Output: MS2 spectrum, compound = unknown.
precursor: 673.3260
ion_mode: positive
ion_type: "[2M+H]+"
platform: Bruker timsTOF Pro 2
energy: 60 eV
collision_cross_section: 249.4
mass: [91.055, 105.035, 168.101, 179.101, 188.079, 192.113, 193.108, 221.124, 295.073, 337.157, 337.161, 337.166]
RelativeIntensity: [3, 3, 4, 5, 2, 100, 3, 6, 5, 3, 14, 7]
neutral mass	336.1586
precursor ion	C38H41N8O4+
fragments	337.166 C19H21N4O2+; 192.113 C10H14N3O+
formula	C19H20N4O2
rdbe	12
smiles	CCn1nc2c(cc1=O)CN(Cc1cc(-c3ccccc3)no1)CC2
